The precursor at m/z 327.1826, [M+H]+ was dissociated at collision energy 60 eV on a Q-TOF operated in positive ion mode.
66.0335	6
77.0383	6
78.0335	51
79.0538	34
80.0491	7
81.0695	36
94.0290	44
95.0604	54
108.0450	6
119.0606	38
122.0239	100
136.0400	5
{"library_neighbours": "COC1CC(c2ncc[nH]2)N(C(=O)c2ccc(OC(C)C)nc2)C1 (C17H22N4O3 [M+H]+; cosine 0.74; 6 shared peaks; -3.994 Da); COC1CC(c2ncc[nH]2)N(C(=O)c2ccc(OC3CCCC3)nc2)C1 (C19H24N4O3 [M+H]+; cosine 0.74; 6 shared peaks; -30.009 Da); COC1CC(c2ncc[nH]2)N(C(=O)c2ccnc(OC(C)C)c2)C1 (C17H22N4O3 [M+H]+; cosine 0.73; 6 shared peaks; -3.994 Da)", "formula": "C18H22N4O2", "precursor_ion": "C18H23N4O2+", "fragments": "122.0239 C6H4NO2+; 119.0606 C7H7N2+; 95.0604 C5H7N2+; 94.0290 C5H4NO+; 78.0335 C5H4N+", "smiles": "O=C(NC1CCC(Nc2ccccn2)CC1)c1cc(C2CC2)no1"}
